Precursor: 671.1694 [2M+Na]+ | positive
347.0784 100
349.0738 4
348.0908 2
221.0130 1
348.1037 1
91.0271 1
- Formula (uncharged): C13H16N4O4S
- What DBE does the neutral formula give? 8
- SMILES: Cc1cc(C)c(S(=O)(=O)Nc2nnn(C)c2C)cc1C(=O)O
- MS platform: Bruker timsTOF Pro 2
- CE: 40 eV
- CCS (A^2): 241.2
